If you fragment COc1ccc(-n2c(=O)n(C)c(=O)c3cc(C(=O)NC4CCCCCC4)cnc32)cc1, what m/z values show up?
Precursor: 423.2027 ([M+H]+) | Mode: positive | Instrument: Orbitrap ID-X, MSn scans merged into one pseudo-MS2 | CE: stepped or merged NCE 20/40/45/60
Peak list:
112.1117 97 C7H14N+
243.1124 56
244.1157 81
310.0819 49 C16H12N3O4+
312.0974 55 C16H14N3O4+
327.1084 42 C16H15N4O4+
423.2027 100 C23H27N4O4+
